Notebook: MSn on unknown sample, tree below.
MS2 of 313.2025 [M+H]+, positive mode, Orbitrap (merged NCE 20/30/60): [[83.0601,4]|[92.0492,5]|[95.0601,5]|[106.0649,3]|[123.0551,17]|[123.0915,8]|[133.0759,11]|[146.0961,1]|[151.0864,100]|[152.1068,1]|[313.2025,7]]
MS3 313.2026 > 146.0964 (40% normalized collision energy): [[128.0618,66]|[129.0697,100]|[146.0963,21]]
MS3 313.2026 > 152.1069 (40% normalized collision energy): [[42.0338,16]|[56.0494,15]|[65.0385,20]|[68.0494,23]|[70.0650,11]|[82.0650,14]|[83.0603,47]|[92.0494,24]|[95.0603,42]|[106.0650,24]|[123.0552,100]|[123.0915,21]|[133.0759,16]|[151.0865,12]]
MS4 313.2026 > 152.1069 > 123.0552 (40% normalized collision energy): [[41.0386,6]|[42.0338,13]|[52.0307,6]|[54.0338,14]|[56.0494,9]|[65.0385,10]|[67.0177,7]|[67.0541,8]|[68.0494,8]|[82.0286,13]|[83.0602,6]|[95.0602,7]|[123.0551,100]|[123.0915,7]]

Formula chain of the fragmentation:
C18H25N4O+ -(C8H13N3O)-> C10H12N+
1. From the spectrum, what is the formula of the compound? C18H24N4O
2. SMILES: n1c(C(C)C)c(C(=O)N2CC(N)C(c3ccccc3)C2)cn1C
3. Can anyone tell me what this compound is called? (3S,4R)-1-[1-methyl-3-(propan-2-yl)-1H-pyrazole-4-carbonyl]-4-phenylpyrrolidin-3-amine
